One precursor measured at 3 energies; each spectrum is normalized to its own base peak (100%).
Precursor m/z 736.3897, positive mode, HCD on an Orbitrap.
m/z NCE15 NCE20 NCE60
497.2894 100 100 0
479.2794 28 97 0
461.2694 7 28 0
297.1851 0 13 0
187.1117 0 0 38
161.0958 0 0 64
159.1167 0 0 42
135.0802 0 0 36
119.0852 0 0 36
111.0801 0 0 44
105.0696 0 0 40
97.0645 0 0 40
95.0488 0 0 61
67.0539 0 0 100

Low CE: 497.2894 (C30H41O6+) most intense. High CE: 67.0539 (C5H7+) most intense.
ADDUCT	[M+NH4]+
FRAGMENTS	497.2894 C30H41O6+; 479.2794 C30H39O5+; 461.2694 C30H37O4+; 297.1851 C20H25O2+; 187.1117 C13H15O+; 161.0958 C11H13O+; 159.1167 C12H15+; 135.0802 C9H11O+
FORMULA	C38H54O13
CLASS	Steroids and steroid derivatives / Steroidal glycosides
SMILES	CC(=O)OC(C)(C)C=CC(=O)C(C)(O)C1C(O)CC2(C)C3CC=C4C(C=C(OC5OC(CO)C(O)C(O)C5O)C(=O)C4(C)C)C3(C)C(=O)CC12C
